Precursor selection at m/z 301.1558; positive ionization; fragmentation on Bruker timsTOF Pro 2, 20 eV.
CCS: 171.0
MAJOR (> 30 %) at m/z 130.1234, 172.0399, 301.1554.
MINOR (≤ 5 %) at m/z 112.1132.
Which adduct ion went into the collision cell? [M+H]+
exact_mass_neutral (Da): 300.1474
Give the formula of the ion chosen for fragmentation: C17H21N2O3+
Main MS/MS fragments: 172.0399 C10H6NO2+, 130.1234 C7H16NO+
m/z 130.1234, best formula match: C7H16NO+
Neutral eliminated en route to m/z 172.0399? C7H15NO
What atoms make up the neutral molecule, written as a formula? C17H20N2O3
RDBE: 9
Functional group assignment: amide, alcohol, benzene ring, pyridine, piperidine
SMILES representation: CC1CCN(C(=O)c2c[nH]c(=O)c3ccccc23)CC1CO
